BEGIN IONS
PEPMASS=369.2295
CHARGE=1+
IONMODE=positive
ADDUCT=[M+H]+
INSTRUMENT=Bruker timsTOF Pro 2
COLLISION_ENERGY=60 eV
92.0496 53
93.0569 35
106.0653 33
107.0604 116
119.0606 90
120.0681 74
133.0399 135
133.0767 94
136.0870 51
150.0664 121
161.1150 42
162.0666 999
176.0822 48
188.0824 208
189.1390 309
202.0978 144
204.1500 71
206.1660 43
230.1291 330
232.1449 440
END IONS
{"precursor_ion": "C21H29N4O2+", "fragments": "232.1449 C13H18N3O+, 230.1291 C13H16N3O+, 202.0978 C11H12N3O+, 189.1390 C12H17N2+, 188.0824 C10H10N3O+, 162.0666 C8H8N3O+, 150.0664 C7H8N3O+, 133.0399 C7H5N2O+", "formula": "C21H28N4O2", "name": "1-(2-hydroxy-1-phenylethyl)-3-{[6-(4-methylpiperidin-1-yl)pyridin-3-yl]methyl}urea", "smiles": "CC1CCN(c2ccc(CNC(=O)NC(CO)c3ccccc3)cn2)CC1"}
